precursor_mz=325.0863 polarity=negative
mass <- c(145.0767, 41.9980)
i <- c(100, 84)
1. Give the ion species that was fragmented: [M-H]-
2. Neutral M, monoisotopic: 326.0934
3. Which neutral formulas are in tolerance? C17H15ClN4O (+0.4 ppm), C8H16F5N4O2P (+1.5 ppm), C11H16F2N2O7 (+3.1 ppm), C7H15F5N6OS (-3.8 ppm), C9H13F3N6O4 (-4.5 ppm); 35 CHNOPSFCl formulas within 5 ppm
4. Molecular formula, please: C17H15ClN4O
5. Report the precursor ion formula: C17H14ClN4O-
6. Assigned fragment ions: 145.0767 C9H9N2-, 41.9980 CNO-
7. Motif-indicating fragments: 41.9980 = cyanate
8. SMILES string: Cc1ccn2c(C(=O)NN=Cc3ccc(Cl)cc3)c(C)nc2c1
9. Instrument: Orbitrap ID-X
10. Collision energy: 60% (normalized)
